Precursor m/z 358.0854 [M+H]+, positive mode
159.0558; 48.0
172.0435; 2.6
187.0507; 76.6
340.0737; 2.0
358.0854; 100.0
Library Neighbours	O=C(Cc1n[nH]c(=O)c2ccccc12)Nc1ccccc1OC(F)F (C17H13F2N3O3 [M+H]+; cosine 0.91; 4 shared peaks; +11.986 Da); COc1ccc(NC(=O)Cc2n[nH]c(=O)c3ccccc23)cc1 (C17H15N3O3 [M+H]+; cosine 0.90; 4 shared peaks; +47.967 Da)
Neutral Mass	357.0783
Formula	C17H15N3O4S
Smiles	CS(=O)(=O)c1ccc(NC(=O)Cc2n[nH]c(=O)c3ccccc23)cc1
Instrument	Bruker timsTOF Pro 2
Collision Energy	20 eV
Ccs	185.1
